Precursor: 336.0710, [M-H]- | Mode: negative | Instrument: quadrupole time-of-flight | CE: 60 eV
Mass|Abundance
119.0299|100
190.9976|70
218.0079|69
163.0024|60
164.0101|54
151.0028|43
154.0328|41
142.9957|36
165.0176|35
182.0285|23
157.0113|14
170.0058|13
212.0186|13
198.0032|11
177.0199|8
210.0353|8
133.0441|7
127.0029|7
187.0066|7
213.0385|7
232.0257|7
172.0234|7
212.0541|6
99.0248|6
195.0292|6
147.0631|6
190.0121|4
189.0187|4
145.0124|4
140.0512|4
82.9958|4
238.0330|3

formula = C16H16FNO4S
fragments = 218.0079 C11H5FNOS-; 190.9976 C10H4FOS-; 165.0176 C9H6FS-; 164.0101 C9H5FS-; 163.0024 C9H4FS-; 157.0113 C10H5S-; 151.0028 C8H4FS-; 142.9957 C9H3S-
groups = carboxylic acid, amide, methoxy, benzene ring, pyrrolidine, thiophene, aryl fluoride
smiles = COCc1c(C(=O)N2CCCC2C(=O)O)sc2cccc(F)c12
